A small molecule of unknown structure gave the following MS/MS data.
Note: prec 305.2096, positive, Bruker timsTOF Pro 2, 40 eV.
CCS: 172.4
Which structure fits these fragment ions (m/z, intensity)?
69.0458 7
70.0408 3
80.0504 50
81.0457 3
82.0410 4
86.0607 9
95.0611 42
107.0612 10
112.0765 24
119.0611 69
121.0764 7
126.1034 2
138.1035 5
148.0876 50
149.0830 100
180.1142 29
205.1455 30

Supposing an [M+H]+ ion, M works out to 305.2096 - 1.0073 = 304.2023 Da.
Entry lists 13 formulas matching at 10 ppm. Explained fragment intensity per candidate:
C12H25FN6O2 +0.1 ppm, 34%
C15H24N6O +3.8 ppm, 100%
C14H28N2O5 +8.2 ppm, 42%
Fragment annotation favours C15H24N6O, with a +3.8 ppm error and RDBE of 7.
Taking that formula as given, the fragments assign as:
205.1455 C11H17N4+, loss of C4H8N2O
180.1142 C9H14N3O+, loss of C6H11N3
149.0830 C7H9N4+, loss of C8H16N2O
148.0876 C8H10N3+, loss of C7H15N3O
119.0611 C7H7N2+, loss of C8H18N4O
95.0611 C5H7N2+, loss of C10H18N4O
80.0504 C5H6N+, loss of C10H19N5O
Candidate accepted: C1(OC)CC(c2ncc[nH]2)N(Cc2ncnn2CC(C)C)C1, C15H24N6O.
